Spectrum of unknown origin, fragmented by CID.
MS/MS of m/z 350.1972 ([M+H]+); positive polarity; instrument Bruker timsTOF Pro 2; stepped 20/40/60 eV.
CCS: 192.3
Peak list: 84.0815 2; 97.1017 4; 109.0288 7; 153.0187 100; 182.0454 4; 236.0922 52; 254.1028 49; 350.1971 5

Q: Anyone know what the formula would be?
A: C19H27NO5
Q: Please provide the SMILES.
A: Cc1cc(C(=O)N2CCC(OC3CCC(C)CC3)CC2)oc1C(=O)O
